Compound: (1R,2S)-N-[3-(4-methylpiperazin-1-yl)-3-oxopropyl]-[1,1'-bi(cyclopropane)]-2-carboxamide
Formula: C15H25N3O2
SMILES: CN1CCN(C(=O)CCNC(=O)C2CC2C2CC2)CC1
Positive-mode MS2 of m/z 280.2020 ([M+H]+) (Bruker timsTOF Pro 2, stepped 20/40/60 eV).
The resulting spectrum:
strong (over 30%): [101.1076 [C5H13N2+] / 180.1024 [C10H14NO2+] / 280.2023 [C15H26N3O2+] / 81.0701 [C6H9+]]
medium (5 to 30%): [109.0650 [C7H9O+] / 155.1184 [C8H15N2O+] / 79.0545 [C6H7+] / 172.1450 [C8H18N3O+] / 138.0916 [C8H12NO+] / 112.0760 [C6H10NO+] / 77.0389 [C6H5+] / 127.0875 [C6H11N2O+]]
weak (up to 5%): [99.0923 [C5H11N2+] / 126.0921 [C7H12NO+]]
